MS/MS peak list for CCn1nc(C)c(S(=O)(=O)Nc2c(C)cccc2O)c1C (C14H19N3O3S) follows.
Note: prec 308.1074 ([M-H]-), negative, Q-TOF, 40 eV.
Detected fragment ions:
Big peaks, >30%: 123.0924
Mid-size peaks, 5-30%: 95.0607 187.0546
Small peaks, <5%: 94.0529
